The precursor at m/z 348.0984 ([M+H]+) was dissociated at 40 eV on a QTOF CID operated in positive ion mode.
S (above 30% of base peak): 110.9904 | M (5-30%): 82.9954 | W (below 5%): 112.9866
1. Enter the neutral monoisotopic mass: 347.0904
2. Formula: C17H15F2N3OS
3. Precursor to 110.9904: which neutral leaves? C12H13F2N3
4. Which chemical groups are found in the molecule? amide, aniline nitrogen, nitrile, benzene ring, thiophene, aryl fluoride
5. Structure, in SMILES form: N#Cc1cc(F)c(N2CCCN(C(=O)c3ccsc3)CC2)c(F)c1
